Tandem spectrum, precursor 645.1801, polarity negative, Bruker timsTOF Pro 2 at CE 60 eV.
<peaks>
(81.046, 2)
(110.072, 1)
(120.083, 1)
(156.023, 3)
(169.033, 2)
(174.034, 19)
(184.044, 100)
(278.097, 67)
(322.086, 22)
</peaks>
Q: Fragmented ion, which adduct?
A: [2M-H]-
Q: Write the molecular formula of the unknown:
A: C14H17N3O4S
Q: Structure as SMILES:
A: CCc1ccc(C(=O)O)cc1S(=O)(=O)NCc1cnn(C)c1
